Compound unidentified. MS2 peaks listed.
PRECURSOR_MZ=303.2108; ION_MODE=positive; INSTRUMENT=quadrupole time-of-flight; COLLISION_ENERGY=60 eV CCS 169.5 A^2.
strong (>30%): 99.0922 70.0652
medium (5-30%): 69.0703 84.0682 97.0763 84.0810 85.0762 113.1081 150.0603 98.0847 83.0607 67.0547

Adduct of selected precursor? [M+H]+
What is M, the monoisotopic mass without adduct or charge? 302.2028
Q: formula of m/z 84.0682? C4H8N2+
Lost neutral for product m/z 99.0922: C10H20O2S
What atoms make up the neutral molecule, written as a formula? C15H30N2O2S
How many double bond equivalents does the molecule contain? 2
Which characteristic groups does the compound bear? tertiary amine; piperazine
Give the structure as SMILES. CS(=O)(=O)CCN1CCN(CC2CCCCCC2)CC1
